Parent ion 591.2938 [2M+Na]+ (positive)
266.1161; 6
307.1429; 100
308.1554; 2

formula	C17H20N2O2
groups	amide; benzene ring
smiles	Cc1noc(C)c1NC(=O)CC1CCCc2ccccc21
instrument	Bruker timsTOF Pro 2
collision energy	20/40/60 eV combined
ccs	225.9
